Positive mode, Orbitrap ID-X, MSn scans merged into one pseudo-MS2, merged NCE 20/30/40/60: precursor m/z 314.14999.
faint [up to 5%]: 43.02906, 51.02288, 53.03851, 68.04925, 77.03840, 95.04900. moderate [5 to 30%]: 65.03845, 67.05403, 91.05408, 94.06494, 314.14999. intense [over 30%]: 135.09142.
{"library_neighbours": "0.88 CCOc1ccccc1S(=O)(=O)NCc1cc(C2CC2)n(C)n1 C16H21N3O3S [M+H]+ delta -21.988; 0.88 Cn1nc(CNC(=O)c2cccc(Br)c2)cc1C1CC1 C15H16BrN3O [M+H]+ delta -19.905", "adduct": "[M+H]+", "neutral_mass": "313.1426", "formula": "C17H19N3O3", "rdbe": "10", "groups": "ester; amide; methoxy; benzene ring; pyrazole", "smiles": "COC(=O)c1ccc(C(=O)NCc2cc(C3CC3)n(C)n2)cc1"}
